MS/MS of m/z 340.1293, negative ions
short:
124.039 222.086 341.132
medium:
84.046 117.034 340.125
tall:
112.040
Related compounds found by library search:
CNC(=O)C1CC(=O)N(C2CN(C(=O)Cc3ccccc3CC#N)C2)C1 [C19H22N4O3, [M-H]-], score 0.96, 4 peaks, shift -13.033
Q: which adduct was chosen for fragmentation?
[M-H]-
Uncharged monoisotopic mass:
341.1376
Anyone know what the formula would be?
C18H19N3O4
Assign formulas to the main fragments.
117.034 C8H5O-; 112.040 C5H6NO2-; 84.046 C4H6NO-
Annotation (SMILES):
c1cccc2cc(C(=O)N3CC(N4CC(C(=O)NC)CC4=O)C3)oc12
Instrument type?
Bruker timsTOF Pro 2
Which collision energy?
stepped 20/40/60 eV
Collision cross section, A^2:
185.5
